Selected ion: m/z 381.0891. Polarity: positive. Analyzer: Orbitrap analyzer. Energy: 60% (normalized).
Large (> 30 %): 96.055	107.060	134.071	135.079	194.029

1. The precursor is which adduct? [M+Na]+
2. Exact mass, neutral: 358.0987
3. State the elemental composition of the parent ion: C18H18N2NaO4S+
4. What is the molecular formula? C18H18N2O4S
5. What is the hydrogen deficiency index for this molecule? 11
6. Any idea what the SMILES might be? COC(=O)c1ccc(CSc2ncc(CO)n2Cc2ccccc2)o1
